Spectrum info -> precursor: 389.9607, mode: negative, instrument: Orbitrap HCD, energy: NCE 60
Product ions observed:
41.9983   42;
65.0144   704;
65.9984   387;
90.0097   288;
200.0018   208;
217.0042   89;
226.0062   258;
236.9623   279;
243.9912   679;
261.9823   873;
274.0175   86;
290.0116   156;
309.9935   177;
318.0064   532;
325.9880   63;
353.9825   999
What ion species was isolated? [M-H]-. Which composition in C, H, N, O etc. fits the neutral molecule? C17H8Cl3N3O2. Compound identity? Ciliobrevin D. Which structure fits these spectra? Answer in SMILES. N#CC(=C(O)c1ccc(Cl)cc1Cl)c1nc2cc(Cl)ccc2c(=O)[nH]1.
